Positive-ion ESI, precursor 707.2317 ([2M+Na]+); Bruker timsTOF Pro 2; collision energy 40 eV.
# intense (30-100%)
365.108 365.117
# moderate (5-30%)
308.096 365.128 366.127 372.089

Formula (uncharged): C18H18N2O5
